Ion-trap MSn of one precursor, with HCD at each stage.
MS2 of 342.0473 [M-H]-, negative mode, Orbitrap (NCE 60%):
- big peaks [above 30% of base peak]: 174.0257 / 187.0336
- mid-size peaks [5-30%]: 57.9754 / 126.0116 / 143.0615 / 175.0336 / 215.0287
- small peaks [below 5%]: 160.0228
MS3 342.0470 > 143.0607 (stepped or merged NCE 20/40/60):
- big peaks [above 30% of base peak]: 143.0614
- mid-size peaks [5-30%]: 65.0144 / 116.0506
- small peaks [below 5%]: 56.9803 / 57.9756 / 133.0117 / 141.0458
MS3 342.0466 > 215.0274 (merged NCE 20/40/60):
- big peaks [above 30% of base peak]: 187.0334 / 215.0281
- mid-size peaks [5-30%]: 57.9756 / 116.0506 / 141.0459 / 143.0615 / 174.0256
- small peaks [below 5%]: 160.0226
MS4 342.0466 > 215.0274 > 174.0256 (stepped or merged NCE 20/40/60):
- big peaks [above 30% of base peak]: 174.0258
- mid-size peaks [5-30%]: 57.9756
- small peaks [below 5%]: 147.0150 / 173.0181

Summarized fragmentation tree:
C17H13ClN3OS- -(C8H6ClNOS)-> C9H7N2-
Chemical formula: C17H14ClN3OS. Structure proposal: O=C(CSc1ncc(-c2ccccc2)[nH]1)Nc1cccc(Cl)c1.
